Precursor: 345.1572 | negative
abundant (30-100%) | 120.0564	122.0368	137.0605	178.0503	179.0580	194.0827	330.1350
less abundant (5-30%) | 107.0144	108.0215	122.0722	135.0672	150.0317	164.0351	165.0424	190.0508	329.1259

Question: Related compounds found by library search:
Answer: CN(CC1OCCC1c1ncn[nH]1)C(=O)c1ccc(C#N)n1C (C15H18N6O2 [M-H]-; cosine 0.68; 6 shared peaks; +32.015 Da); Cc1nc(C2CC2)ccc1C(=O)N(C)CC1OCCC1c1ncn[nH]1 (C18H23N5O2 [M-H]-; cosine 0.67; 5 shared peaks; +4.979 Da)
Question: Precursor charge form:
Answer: [M-H]-
Question: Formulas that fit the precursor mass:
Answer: C17H22N4O4 (+1.1 ppm), C10H28ClN6O3P (-1.2 ppm), C16H27ClN2O4 (-4.2 ppm), C15H21F3N4O2 (+8.1 ppm); 53 CHNOPSFCl formulas within 10 ppm
Question: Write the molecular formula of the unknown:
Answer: C17H22N4O4
Question: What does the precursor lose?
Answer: CH3 (a methyl radical) to 330.1350
Question: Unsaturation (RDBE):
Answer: 9
Question: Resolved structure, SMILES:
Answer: COc1ccc(C(=O)N(C)CC2OCCC2c2ncn[nH]2)cc1OC
Question: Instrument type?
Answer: Bruker timsTOF Pro 2
Question: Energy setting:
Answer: 40 eV
Question: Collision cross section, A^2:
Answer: 179.0
